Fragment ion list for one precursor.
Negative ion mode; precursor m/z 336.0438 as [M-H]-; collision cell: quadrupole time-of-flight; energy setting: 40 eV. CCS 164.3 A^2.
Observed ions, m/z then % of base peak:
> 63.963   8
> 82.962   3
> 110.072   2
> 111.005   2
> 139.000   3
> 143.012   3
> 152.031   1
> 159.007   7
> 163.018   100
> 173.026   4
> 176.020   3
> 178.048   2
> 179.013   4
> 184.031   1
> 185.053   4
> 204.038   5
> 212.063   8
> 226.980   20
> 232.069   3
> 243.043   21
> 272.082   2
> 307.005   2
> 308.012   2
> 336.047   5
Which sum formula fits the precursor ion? C12H10F4N3O2S-
What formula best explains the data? C12H11F4N3O2S
Which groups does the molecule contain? sulfonamide, benzene ring, pyrazole, trifluoromethyl, aryl fluoride
Report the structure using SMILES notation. CCn1cc(NS(=O)(=O)c2ccc(F)cc2C(F)(F)F)cn1
Name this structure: N-(1-ethyl-1H-pyrazol-4-yl)-4-fluoro-2-(trifluoromethyl)benzene-1-sulfonamide
